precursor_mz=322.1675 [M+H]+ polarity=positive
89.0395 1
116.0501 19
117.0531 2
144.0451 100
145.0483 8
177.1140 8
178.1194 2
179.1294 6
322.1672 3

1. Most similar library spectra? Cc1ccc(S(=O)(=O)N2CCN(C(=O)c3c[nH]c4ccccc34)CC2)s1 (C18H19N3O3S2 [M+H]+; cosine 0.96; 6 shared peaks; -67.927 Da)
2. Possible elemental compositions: C15H20FN5O2 (+0.4 ppm), C14H27NO5S (-2.4 ppm), C18H19N5O (+3.9 ppm), C14H24FNO6 (+4.5 ppm), C13H25FN3O3P (-4.8 ppm); 24 CHNOPSFCl formulas within 10 ppm
3. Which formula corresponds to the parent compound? C18H19N5O
4. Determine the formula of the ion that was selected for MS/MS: C18H20N5O+
5. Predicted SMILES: CCNc1cc2c(nn1)CCN(C(=O)c1ccc3cc[nH]c3c1)C2
6. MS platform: Bruker timsTOF Pro 2
7. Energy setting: 40 eV
8. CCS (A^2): 185.2
